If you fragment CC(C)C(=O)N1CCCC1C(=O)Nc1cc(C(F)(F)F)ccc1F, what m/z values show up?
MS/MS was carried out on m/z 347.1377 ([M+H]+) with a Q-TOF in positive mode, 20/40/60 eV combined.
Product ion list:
ions = [(168.1031, 77, "C9H14NO2+"), (140.1063, 100, "C8H14NO+"), (70.0654, 92, "C4H8N+")]
Collision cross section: 246.7
